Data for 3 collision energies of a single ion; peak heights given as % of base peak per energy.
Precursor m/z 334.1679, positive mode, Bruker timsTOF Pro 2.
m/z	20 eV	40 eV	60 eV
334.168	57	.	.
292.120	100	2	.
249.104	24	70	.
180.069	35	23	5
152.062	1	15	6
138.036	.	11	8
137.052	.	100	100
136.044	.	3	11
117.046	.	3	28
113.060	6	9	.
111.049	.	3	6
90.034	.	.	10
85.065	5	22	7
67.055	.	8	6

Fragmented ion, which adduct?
[M+H]+
Which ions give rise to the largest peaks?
292.120 C13H15FN5O2+, 180.069 C7H7FN5+, 138.036 C7H5FNO+, 85.065 C5H9O+
Give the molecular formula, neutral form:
C16H20FN5O2
Write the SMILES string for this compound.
CC(C)n1nnnc1-c1ccc(NC(=O)C2CCCOC2)cc1F
